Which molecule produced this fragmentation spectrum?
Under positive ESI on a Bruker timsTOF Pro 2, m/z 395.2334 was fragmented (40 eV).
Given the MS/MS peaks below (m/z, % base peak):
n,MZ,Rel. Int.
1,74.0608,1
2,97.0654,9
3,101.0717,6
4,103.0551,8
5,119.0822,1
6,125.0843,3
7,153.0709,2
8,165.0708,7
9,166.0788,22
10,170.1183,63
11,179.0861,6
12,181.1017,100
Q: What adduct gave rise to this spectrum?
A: [M+H]+
Q: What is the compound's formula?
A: C24H30N2O3
Q: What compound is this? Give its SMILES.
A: O=C(CN1CCOC2(CCOCC2)C1)NC(Cc1ccccc1)c1ccccc1
